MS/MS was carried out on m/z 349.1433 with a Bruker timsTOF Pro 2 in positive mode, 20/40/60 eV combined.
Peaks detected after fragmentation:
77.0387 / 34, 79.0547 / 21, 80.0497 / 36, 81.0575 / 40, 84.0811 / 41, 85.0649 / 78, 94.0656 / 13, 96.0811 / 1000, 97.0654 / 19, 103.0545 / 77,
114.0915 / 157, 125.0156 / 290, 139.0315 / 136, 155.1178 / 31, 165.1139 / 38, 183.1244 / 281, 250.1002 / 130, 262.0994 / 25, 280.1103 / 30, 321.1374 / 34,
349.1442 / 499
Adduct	[M+H]+
Neutral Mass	348.1353
Formula	C17H21ClN4O2
Fragments	183.1244 C8H15N4O+; 139.0315 C8H8Cl+; 125.0156 C7H6Cl+; 114.0915 C6H12NO+; 96.0811 C6H10N+
Rdbe	9
Smiles	OC1(Cn2ccnn2)CCCN(C(=O)CCc2ccc(Cl)cc2)C1
Name	3-(4-chlorophenyl)-1-{3-hydroxy-3-[(1H-1,2,3-triazol-1-yl)methyl]piperidin-1-yl}propan-1-one
